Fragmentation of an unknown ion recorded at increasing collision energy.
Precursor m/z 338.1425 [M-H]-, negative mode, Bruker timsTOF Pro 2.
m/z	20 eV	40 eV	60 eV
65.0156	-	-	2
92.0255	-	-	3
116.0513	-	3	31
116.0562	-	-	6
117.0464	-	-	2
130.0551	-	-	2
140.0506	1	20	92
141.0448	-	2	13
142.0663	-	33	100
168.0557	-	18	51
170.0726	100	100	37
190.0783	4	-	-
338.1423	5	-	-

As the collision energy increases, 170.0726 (C10H8N3-) gives way to 142.0663 (C10H8N-) as the dominant ion.
Question: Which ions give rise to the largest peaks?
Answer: 170.0726 C10H8N3-; 168.0557 C10H6N3-; 142.0663 C10H8N-; 140.0506 C10H6N-
Question: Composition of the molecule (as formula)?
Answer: C18H18FN5O
Question: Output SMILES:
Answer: Cc1cccnc1CNC(=O)Nc1ccnn1Cc1ccccc1F
